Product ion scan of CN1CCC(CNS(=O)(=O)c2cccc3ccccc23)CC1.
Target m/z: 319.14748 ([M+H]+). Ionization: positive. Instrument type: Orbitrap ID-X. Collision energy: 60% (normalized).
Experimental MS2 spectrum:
44.04944 <50> [C2H6N+]
57.05722 <30> [C3H7N+]
58.06502 <112> [C3H8N+]
69.06969 <68> [C5H9+]
70.06497 <76> [C4H8N+]
82.06501 <31> [C5H8N+]
83.07278 <90> [C5H9N+]
84.08062 <42> [C5H10N+]
96.08067 <48> [C6H10N+]
98.09631 <69> [C6H12N+]
110.09631 <59> [C7H12N+]
112.11195 <1000> [C7H14N+]
145.06476 <164>
155.06029 <222>
